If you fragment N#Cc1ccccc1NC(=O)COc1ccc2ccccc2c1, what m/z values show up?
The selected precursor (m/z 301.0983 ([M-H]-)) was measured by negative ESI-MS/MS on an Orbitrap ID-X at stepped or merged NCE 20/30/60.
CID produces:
117.0450 [25] = C7H5N2-, 118.0293 [114] = C7H4NO-, 143.0495 [1000] = C10H7O-, 148.0401 [20] = C8H6NO2-,
243.0921 [135], 301.0985 [391] = C19H13N2O2-
